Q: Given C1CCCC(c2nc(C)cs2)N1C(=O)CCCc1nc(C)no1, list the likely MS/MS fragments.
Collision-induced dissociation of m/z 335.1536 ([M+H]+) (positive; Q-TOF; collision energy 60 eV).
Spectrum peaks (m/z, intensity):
166.0690 [0.17] = C9H12NS+
153.0661 [0.17] = C7H9N2O2+
151.0449 [0.10] = C8H9NS+
150.0380 [0.08] = C8H8NS+
138.0371 [0.17] = C7H8NS+
137.0293 [0.15] = C7H7NS+
125.0717 [0.21] = C6H9N2O+
112.0222 [0.23] = C5H6NS+
100.0218 [0.92] = C4H6NS+
97.0763 [0.09] = C5H9N2+
84.0808 [1.00] = C5H10N+
83.0239 [0.20] = C3H3N2O+
82.0525 [0.10] = C4H6N2+
73.0107 [0.11]
70.0651 [0.07] = C4H8N+
69.0335 [0.10] = C4H5O+
